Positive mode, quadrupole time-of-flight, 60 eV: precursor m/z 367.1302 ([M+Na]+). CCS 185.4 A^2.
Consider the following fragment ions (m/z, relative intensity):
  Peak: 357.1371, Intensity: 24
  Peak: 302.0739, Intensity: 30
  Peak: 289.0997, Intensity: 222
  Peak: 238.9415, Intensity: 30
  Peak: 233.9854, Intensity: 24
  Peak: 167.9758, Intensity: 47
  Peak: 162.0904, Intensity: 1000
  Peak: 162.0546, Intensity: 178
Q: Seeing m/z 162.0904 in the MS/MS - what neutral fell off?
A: C8H9ClN3Na
Q: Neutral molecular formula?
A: C18H21ClN4O
Q: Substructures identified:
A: amide, benzene ring, piperidine, aryl chloride
Q: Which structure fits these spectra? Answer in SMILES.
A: O=C(N1CCCC(Cn2cncn2)C1)C1(c2cccc(Cl)c2)CC1
